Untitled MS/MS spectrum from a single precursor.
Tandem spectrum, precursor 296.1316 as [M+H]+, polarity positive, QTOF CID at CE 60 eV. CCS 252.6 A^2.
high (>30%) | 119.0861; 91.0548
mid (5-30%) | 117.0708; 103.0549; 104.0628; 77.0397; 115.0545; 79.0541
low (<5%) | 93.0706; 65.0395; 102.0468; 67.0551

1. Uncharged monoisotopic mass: 295.1242
2. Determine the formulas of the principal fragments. 119.0861 C9H11+; 117.0708 C9H9+; 91.0548 C7H7+
3. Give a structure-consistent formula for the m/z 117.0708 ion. C9H9+
4. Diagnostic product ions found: 91.0548 = benzyl/tropylium, 77.0397 = phenyl
5. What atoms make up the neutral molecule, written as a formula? C15H21NO3S
6. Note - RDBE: 6
7. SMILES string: Cc1ccc(C)c(CC(=O)NC2CCCS(=O)(=O)C2)c1
